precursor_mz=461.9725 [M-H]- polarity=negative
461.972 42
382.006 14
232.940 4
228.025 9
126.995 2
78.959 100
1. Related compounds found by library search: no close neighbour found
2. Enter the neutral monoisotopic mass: 462.9811
3. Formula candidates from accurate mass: C13H10Cl2F3N3O8 (+0.2 ppm), C15H9ClF6NO5P (-2.9 ppm), C16H11ClFNO10S (+4.7 ppm), C13H13Cl2F2N3O7S (-4.7 ppm); 165 CHNOPSFCl formulas within 5 ppm
4. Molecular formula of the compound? C15H9ClF6NO5P
5. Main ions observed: 382.006 C14H7F6NO3P-; 228.025 C8H4F6N-; 78.959 O3P-
6. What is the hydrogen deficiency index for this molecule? 9
7. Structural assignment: O=C(Nc1cc(C(F)(F)F)cc(C(F)(F)F)c1)c1cc(Cl)ccc1OP(=O)(O)O
8. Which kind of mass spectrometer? Orbitrap ID-X
9. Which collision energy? merged NCE 20/30/60
